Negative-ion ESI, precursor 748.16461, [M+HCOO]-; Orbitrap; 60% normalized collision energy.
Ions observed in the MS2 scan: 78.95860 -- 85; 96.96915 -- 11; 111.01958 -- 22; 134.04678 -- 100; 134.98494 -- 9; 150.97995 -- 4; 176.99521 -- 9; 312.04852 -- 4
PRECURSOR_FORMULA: C26H35N7O15PS-. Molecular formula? C25H34N7O13PS. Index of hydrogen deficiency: 13. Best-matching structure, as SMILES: O1C(COP(=O)(OC2C(CO)OC(n3ccc(=O)[nH]c3=O)C2OC)SCOC(=O)OC(C)C)C(O)CC1n1cnc2c(N)ncnc21. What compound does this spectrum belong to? Inarigivir soproxil.
